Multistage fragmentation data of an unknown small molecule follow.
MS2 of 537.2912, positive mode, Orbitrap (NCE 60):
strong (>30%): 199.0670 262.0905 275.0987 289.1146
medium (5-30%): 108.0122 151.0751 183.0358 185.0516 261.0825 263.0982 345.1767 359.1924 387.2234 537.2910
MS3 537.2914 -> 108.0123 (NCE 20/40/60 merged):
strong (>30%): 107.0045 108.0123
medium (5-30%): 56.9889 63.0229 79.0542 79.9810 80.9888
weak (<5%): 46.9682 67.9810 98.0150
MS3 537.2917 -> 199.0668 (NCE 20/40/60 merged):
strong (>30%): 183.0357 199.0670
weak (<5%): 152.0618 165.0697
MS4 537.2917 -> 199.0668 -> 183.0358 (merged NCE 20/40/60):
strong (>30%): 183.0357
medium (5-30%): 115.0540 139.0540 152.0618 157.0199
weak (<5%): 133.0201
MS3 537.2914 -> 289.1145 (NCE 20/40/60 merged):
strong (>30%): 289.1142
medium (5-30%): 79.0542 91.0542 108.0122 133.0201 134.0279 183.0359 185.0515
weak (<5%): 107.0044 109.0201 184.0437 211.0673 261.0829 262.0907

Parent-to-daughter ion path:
C36H42O2P+ -(C23H30O2)-> C13H12P+ -(CH4)-> C12H8P+
C36H42O2P+ -(C16H24O2)-> C20H18P+
1. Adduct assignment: [M]+
2. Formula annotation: C36H42O2P+
3. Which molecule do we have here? SKQ-1 ion
4. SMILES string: CC1=C(C)C(=O)C(CCCCCCCCCC[P+](c2ccccc2)(c2ccccc2)c2ccccc2)=CC1=O
